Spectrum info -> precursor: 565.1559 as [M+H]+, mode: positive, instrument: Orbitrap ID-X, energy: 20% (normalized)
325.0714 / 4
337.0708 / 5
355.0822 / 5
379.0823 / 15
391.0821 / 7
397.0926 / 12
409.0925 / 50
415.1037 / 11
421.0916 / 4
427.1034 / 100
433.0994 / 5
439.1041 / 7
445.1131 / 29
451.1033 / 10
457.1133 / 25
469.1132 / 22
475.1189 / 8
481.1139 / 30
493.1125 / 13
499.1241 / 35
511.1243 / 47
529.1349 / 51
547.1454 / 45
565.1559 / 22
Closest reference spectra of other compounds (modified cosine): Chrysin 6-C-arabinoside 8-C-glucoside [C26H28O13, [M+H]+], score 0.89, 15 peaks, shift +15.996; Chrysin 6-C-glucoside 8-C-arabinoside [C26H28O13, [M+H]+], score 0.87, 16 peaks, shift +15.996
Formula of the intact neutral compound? C26H28O14
Can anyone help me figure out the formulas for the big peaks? 529.1349 C26H25O12+, 427.1034 C22H19O9+, 409.0925 C22H17O8+
Which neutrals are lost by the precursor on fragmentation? H4O2 (two waters) to 529.1349
Compound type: Phenylpropanoids and polyketides > Flavonoids > Flavonoid glycosides
Annotated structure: O=c1cc(-c2ccc(O)cc2)oc2c(C3OC(CO)C(O)C(O)C3O)c(O)c(C3OCC(O)C(O)C3O)c(O)c12
Name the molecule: Corymboside
In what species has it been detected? Passiflora incarnata, Vicia faba and 38 more
